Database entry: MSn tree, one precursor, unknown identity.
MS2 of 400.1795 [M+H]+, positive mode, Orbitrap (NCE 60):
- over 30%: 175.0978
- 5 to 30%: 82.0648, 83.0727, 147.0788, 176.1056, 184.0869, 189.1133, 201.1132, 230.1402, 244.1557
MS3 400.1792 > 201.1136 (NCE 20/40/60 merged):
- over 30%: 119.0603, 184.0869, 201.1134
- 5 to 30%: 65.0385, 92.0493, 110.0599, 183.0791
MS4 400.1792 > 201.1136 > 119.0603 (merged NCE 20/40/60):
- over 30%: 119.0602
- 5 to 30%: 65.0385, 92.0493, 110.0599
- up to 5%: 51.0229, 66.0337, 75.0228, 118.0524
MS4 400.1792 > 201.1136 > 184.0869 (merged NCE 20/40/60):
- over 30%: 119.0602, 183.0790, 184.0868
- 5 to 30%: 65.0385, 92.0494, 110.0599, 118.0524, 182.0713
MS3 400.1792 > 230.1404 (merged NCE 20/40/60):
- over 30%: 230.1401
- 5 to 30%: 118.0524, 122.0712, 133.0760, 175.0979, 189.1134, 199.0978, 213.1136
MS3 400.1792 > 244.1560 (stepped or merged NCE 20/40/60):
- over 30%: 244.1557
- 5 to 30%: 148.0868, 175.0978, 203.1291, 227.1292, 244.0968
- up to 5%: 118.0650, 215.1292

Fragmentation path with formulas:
C20H26N5O2S+ -(C9H13NO2S)-> C11H13N4+ -(H3N)-> C11H10N3+
C20H26N5O2S+ -(C8H10O2S)-> C12H16N5+
C20H26N5O2S+ -(C7H8O2S)-> C13H18N5+
formula	C20H25N5O2S
smiles	Cc1cc(N2CCC(N(C)S(=O)(=O)Cc3ccccc3)C2)n2nc(C)cc2n1
